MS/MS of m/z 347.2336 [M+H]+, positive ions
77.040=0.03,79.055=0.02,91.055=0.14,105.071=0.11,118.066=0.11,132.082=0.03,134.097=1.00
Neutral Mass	346.2256
Formula	C20H30N2O3
Fragments	134.097 C9H12N+; 118.066 C8H8N+; 105.071 C8H9+; 91.055 C7H7+; 77.040 C6H5+
Diagnostic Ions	91.055 = benzyl/tropylium; 77.040 = phenyl
Smiles	CCOC1CC(NC(=O)C(c2ccccc2)N(C)C)C12CCOCC2
Instrument	Bruker timsTOF Pro 2
Collision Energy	60 eV
Ccs	188.0
